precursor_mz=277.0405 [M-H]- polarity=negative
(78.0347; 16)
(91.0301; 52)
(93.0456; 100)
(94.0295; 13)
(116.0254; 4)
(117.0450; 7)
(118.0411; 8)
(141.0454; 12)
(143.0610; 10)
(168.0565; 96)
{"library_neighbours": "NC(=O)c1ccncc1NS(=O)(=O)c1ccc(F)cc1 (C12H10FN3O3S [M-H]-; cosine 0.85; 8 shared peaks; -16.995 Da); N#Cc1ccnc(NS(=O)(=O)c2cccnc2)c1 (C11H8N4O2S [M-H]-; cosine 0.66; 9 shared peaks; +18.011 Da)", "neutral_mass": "278.0474", "candidate_formulas": "C11H10N4O3S (+1.5 ppm), C7H15FO8S (+2.2 ppm), C9H17Cl2FO4 (-3.7 ppm), C8H16F2O4S2 (+7.1 ppm); 52 CHNOPSFCl formulas within 10 ppm", "formula": "C11H10N4O3S", "fragments": "118.0411 C6H4N3-; 116.0254 C6H2N3-; 93.0456 C5H5N2-; 91.0301 C5H3N2-; 78.0347 C5H4N-", "groups": "amide; sulfonamide; pyridine", "smiles": "C(N)(=O)c1ccncc1NS(=O)(=O)c1cccnc1", "instrument": "Bruker timsTOF Pro 2", "collision_energy": "60 eV", "ccs": "155.2"}
